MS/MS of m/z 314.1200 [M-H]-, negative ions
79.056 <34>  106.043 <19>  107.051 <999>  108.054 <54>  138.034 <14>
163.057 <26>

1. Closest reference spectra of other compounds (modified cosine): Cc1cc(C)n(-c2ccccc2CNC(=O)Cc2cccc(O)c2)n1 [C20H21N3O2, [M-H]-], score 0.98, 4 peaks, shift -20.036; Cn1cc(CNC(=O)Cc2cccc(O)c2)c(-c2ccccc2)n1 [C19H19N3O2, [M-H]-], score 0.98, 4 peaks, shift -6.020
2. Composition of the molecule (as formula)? C18H18FNO3
3. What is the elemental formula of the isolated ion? C18H17FNO3-
4. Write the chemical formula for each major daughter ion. 107.051 C7H7O-; 79.056 C6H7-
5. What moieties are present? amide; phenol; benzene ring; aryl fluoride
6. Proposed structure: O=C(Cc1cccc(O)c1)NC1CCCOc2c(F)cccc21
7. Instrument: Bruker timsTOF Pro 2
8. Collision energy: 40 eV
9. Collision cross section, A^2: 175.2
